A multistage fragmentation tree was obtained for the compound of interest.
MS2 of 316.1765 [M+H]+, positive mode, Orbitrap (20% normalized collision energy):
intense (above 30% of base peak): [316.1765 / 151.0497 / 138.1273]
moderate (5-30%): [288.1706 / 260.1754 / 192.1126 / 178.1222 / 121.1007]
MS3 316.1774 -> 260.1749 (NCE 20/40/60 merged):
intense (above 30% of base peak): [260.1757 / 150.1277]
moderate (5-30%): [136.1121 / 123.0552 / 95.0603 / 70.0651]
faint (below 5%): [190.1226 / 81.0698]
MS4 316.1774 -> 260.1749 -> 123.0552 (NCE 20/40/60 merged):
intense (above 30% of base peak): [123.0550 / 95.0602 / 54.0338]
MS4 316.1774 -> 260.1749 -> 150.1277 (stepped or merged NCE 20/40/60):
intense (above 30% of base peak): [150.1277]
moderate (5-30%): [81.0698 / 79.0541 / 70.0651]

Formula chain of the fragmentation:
C16H22N5O2+ -(CN2O)-> C15H22N3O+ -(C5H6N2O)-> C10H16N+
formula	C16H21N5O2
smiles	C1CCCC1C1CCCN1C(=O)c1nnn2cc(C)[nH]c(=O)c12
